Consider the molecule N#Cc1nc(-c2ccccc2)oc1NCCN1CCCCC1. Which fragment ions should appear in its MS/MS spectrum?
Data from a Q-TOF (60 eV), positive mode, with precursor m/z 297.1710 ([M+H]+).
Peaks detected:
tall, 30-100%: 84.081; 89.039; 112.112; 141.045
medium, 5-30%: 77.039; 98.097; 99.056; 104.050; 116.050; 155.119; 169.040
short, 0-5%: 87.056; 103.042; 105.034; 110.097; 130.066
